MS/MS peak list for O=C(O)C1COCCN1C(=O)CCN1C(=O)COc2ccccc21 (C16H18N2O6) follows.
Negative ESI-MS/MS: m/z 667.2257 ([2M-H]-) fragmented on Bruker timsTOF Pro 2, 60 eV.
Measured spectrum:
**above 30% of base peak** 184.0611, 148.0400
**5-30%** 120.0453, 71.0135
**below 5%** 140.0720, 130.0496
CCS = 237.0
